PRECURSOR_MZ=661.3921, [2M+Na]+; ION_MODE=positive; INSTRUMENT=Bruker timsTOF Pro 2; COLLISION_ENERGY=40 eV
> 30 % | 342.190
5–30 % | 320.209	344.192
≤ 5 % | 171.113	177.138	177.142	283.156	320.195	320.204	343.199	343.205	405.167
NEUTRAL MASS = 319.2008
FORMULA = C16H25N5O2
FRAGMENTS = 342.190 C16H25N5NaO2+
SMILES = NC(=O)CC1(O)CCCN(Cc2nnc(C3CC3)n2C2CC2)C1
